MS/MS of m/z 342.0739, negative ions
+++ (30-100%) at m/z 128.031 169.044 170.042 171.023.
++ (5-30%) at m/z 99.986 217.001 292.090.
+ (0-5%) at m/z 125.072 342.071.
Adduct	[M-H]-
Formula	C14H15F2N3O3S
Groups	amide, benzene ring, aryl fluoride
Smiles	o1nc(C(C)C)nc1CS(=O)CC(=O)Nc1ccc(F)c(F)c1
Instrument	Bruker timsTOF Pro 2
Collision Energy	20 eV
Ccs	179.4
